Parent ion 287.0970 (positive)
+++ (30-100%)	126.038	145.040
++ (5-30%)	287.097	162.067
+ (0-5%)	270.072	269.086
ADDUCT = [M+H]+
NEUTRAL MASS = 286.0888
FORMULA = C14H14N4OS
SMILES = Cc1csc(C(C)NC(=O)c2cccc3cn[nH]c23)n1
INSTRUMENT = Bruker timsTOF Pro 2
COLLISION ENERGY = 20 eV
